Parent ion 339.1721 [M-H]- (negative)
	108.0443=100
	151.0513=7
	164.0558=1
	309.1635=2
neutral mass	340.1787
candidate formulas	C13H24N8OS (0.0 ppm), C20H24N2O3 (+2.0 ppm), C18H26F2N2S (+2.6 ppm), C11H29N6O2PS (-4.9 ppm); 42 CHNOPSFCl formulas within 10 ppm
formula	C20H24N2O3
smiles	Cc1cc(O)nc(C(=O)N2CCC(CO)(Cc3ccccc3)CC2)c1
instrument	Bruker timsTOF Pro 2
collision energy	40 eV
ccs	204.0
